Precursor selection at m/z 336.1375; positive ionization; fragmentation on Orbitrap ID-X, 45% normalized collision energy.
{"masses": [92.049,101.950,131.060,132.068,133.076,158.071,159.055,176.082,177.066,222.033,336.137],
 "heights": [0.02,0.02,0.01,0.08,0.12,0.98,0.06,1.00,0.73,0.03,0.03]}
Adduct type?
[M+H]+
What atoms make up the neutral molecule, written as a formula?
C16H21N3O3S
Assign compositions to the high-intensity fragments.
176.082 C9H10N3O+; 159.055 C9H7N2O+; 158.071 C9H8N3+; 133.076 C8H9N2+; 132.068 C8H8N2+
Loss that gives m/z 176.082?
C7H12O2S
Structure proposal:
Cn1cnc2cc(C(=O)NS(=O)(=O)CC3CCCCC3)ccc21
